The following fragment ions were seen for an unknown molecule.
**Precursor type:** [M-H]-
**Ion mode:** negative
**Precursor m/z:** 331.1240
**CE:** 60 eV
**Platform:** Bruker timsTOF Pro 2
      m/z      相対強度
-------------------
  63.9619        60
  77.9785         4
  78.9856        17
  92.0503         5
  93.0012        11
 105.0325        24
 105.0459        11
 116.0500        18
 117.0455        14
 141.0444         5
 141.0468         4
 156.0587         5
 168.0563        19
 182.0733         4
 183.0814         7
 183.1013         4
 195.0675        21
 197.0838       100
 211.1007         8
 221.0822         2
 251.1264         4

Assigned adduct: [M-H]-. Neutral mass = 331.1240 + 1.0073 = 332.1313 Da.
My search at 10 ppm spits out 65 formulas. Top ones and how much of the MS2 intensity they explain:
C13H21FN4O3S -1.7 ppm, 86%
C16H20N4O2S +1.7 ppm, 99%
C14H25N2O3PS -3.2 ppm, 97%
C15H25ClN2O2S -3.8 ppm, 96%
The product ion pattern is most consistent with C16H20N4O2S (mass error +1.7 ppm, RDBE 9).
Subformula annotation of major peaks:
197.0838 C11H9N4-, loss of C5H10O2S
195.0675 C11H7N4-, loss of C5H12O2S
168.0563 C10H6N3-, loss of C6H13NO2S
78.9856 CH3O2S-, loss of C15H16N4
63.9619 O2S-, loss of C16H19N4
Cleavage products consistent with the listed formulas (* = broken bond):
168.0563 *c1cc(Nc2ccccc2)ncn1
78.9856 *S(C)(=O)=O
Note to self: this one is CS(=O)(=O)CC1CCN(c2cc(Nc3ccccc3)ncn2)C1, C16H20N4O2S.
